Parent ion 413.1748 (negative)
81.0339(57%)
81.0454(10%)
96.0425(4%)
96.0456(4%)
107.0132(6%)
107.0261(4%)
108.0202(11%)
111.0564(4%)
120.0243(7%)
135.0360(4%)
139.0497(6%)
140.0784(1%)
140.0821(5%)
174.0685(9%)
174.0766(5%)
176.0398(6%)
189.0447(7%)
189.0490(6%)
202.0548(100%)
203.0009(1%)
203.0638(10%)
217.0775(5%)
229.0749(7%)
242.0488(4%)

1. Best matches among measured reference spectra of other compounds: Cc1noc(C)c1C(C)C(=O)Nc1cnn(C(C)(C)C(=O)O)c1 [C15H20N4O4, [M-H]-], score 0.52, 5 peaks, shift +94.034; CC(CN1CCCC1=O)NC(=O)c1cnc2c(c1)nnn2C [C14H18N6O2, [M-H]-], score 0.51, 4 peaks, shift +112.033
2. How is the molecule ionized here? [M-H]-
3. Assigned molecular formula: C20H23FN6O3
4. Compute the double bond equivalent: 12
5. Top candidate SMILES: N1(C(=O)Nc2cnn(CCOC)c2)CCCC(c2nc(-c3cccc(F)c3)no2)C1
6. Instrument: Bruker timsTOF Pro 2
7. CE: 60 eV
8. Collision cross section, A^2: 212.3
